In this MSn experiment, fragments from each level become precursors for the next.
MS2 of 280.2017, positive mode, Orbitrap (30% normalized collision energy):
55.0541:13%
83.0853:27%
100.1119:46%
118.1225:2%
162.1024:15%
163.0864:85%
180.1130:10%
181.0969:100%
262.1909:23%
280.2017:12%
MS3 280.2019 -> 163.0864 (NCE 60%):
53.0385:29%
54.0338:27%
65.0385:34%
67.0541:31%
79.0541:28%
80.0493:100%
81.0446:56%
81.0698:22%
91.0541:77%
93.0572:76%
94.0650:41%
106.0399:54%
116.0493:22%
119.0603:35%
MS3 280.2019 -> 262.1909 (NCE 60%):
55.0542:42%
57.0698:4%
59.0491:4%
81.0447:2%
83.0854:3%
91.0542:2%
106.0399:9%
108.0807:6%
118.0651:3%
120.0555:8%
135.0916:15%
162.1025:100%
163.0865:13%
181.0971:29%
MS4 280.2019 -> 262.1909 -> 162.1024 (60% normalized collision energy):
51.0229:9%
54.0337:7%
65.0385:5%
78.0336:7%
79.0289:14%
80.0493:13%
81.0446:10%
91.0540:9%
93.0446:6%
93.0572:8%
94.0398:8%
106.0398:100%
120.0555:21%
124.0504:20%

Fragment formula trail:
C15H26N3O2+ -(C6H15NO)-> C9H11N2O+
C15H26N3O2+ -(H2O)-> C15H24N3O+ -(C6H12O)-> C9H12N3+
1. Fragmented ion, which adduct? [M+H]+
2. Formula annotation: C15H25N3O2
3. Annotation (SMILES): CCC(C)C(CO)NC(=O)c1n[nH]c2c1CCCCC2
